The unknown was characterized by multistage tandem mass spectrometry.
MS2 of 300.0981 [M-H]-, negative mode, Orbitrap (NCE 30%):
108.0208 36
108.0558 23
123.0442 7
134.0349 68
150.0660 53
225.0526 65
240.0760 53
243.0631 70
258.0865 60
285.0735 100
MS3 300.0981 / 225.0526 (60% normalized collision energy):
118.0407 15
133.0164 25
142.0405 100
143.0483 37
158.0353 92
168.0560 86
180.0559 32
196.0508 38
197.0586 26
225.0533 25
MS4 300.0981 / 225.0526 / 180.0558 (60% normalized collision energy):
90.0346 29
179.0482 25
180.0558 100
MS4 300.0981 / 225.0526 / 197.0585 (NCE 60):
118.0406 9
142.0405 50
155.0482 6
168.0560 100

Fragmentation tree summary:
C15H14N3O4-, minus C3H7O2 gives C12H7N3O2-, minus CHO2 gives C11H6N3-
C15H14N3O4-, minus C3H7O2 gives C12H7N3O2-, minus CO gives C11H7N3O-
formula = C15H15N3O4
smiles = COc1ccc(Oc2ncccc2NC(C)=O)c(C(N)=O)c1
name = 2-{[3-(acetylamino)-2-pyridinyl]oxy}-5-methoxybenzamide
